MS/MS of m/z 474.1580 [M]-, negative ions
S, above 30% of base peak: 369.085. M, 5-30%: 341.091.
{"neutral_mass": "474.1580", "candidate_formulas": "C17H25Cl2FN10O (+0.1 ppm), C19H28Cl2F4N4O (-0.4 ppm), C30H22N2O4 (-1.1 ppm), C15H29ClF2N8OS2 (+2.6 ppm); 168 CHNOPSFCl formulas within 5 ppm", "formula": "C30H22N2O4", "precursor_ion": "C30H22N2O4-", "smiles": "Cc1ccc(C)c(N2C(=O)c3ccc4c5c(ccc(c35)C2=O)C(=O)N(c2cc(C)ccc2C)C4=O)c1", "name": "2,7-bis(2,5-dimethylphenyl)benzo[lmn][3,8]phenanthroline-1,3,6,8(2H,7H)-tetrone", "instrument": "Orbitrap ID-X", "collision_energy": "60% (normalized)"}
